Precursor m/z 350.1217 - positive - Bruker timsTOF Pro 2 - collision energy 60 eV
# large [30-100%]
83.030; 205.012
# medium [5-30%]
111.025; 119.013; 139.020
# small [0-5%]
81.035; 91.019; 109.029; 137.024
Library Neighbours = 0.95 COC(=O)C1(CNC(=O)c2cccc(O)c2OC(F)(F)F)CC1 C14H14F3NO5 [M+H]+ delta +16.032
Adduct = [M+H]+
Neutral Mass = 349.1137
Formula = C15H18F3NO5
Rdbe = 6
Smiles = C(=O)(OCC)C(C)C(C)NC(=O)c1cccc(O)c1OC(F)(F)F
